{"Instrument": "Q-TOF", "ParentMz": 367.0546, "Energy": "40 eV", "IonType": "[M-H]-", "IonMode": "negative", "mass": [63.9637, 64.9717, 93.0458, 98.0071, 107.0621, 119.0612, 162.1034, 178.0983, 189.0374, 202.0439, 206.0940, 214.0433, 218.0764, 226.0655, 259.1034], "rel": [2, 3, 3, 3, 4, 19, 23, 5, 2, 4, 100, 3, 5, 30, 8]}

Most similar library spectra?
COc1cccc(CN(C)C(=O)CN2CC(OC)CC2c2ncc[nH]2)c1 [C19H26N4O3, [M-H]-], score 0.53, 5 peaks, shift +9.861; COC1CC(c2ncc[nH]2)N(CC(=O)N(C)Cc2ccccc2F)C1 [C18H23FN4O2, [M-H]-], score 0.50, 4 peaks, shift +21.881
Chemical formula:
C14H16N4O4S2
Report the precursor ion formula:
C14H15N4O4S2-
Main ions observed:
226.0655 C9H12N3O2S-, 206.0940 C10H12N3O2-, 178.0983 C9H12N3O-, 162.1034 C9H12N3-, 119.0612 C7H7N2-, 107.0621 C6H7N2-, 93.0458 C5H5N2-, 64.9717 HO2S-
Structure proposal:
Cc1nc(S(=O)(=O)N2CCN(c3cccc(C(=O)O)n3)CC2)cs1
